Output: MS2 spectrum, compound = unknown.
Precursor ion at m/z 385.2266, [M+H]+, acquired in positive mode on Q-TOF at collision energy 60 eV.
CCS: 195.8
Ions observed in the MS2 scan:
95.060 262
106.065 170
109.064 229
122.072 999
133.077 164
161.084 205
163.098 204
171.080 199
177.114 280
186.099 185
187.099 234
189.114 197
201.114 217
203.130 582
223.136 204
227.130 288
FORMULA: C19H25FN8
SMILES: Cc1nnc(N(C)CC2CC(F)CN2c2ccnc(N(C)C)n2)c(C#N)c1C
